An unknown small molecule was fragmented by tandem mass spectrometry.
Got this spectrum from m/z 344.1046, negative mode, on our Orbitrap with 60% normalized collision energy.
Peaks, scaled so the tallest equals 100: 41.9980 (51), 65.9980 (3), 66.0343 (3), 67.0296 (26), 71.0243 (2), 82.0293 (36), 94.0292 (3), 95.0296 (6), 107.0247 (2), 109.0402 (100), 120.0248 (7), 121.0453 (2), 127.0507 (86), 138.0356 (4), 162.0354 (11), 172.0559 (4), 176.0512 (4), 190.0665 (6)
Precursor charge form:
[M-H]-
Determine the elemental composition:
C17H16FN3O4
What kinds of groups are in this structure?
amide, imide, benzene ring, aryl fluoride
Which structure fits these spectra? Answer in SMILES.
O=C1CCC(NC(=O)CCc2ncc(-c3ccc(F)cc3)o2)C(=O)N1
